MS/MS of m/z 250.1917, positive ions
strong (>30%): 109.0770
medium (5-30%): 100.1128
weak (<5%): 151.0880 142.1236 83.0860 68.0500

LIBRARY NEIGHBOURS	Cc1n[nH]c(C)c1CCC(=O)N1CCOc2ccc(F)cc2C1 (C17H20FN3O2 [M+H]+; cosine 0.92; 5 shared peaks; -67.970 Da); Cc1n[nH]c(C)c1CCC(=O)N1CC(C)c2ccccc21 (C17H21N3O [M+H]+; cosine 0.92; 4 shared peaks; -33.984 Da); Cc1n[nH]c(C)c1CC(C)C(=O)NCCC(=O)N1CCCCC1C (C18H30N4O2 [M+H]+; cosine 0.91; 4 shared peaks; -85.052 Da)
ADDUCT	[M+H]+
NEUTRAL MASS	249.1841
FORMULA	C14H23N3O
FRAGMENTS	109.0770 C6H9N2+; 100.1128 C6H14N+; 68.0500 C4H6N+
SMILES	Cc1n[nH]c(C)c1CCC(=O)N1CC(C)CC1C
INSTRUMENT	Bruker timsTOF Pro 2
COLLISION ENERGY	40 eV
CCS	165.0
